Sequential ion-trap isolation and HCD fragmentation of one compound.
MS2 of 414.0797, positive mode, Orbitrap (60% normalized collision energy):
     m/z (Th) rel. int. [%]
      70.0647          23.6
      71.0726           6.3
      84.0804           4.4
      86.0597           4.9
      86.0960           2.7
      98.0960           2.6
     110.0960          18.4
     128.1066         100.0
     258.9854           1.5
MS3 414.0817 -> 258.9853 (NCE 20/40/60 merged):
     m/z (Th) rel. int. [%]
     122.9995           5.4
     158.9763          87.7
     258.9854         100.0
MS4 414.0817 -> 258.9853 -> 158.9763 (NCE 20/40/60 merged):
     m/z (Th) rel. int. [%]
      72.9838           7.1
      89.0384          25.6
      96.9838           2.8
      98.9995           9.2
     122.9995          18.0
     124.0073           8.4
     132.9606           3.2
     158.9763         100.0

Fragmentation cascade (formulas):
C18H22Cl2N3O2S+ -(C8H13NO2)-> C10H9Cl2N2S+ -(C3H4N2S)-> C7H5Cl2+
Adduct: [M+H]+
Formula: C18H21Cl2N3O2S
Smiles: CC1CN(CC(=O)Nc2ncc(Cc3ccc(Cl)cc3Cl)s2)CC(C)O1
